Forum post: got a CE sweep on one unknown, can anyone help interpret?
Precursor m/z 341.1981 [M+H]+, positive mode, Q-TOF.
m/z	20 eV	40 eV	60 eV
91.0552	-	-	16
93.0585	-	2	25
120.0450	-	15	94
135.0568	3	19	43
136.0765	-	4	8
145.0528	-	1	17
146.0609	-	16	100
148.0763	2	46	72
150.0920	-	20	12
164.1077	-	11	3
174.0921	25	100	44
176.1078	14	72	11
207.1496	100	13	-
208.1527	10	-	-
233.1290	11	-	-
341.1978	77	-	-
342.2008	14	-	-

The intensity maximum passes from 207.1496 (C12H19N2O+) at low energy to 146.0609 (C9H8NO+) at high energy.
fragments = 233.1290 C13H17N2O2+; 207.1496 C12H19N2O+; 176.1078 C11H14NO+; 174.0921 C11H12NO+; 164.1077 C10H14NO+; 150.0920 C9H12NO+; 148.0763 C9H10NO+; 146.0609 C9H8NO+
formula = C19H24N4O2
smiles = CCN1CC(CN(C)C(=O)NCc2cccnc2)Oc2ccccc21
